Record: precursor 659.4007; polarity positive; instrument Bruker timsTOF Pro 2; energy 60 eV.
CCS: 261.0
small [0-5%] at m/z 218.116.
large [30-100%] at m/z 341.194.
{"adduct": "[2M+Na]+", "neutral_mass": "318.2056", "formula": "C17H26N4O2", "fragments": "341.194 C17H26N4NaO2+", "name": "N-(4-oxo-4-{4H,5H,6H,7H-pyrazolo[1,5-a]pyrimidin-4-yl}butan-2-yl)cyclohexanecarboxamide", "smiles": "CC(CC(=O)N1CCCn2nccc21)NC(=O)C1CCCCC1"}
